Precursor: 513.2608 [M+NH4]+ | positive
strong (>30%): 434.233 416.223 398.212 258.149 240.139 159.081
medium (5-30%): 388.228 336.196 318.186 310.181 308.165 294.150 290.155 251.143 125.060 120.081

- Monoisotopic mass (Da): 495.2257
- Which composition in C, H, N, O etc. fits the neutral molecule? C28H33NO7
- What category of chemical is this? Alkaloids and derivatives > Cytochalasans
- Give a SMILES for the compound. CC1CC=CC2C3OC3(C)C(C)C3C(Cc4ccccc4)NC(=O)C23OC(=O)OC=CC(C)(O)C1=O
- Reported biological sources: Mariannaea elegans, Aspergillus flavipes, Aspergillus clavatus, Rosellinia necatrix and 2 more
- Instrument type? Orbitrap ID-X
- Collision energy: NCE 20
